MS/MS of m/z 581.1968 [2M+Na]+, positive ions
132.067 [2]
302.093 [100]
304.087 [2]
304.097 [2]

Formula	C13H17N3O2S
Instrument	Bruker timsTOF Pro 2
Collision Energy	20/40/60 eV combined
Ccs	238.0
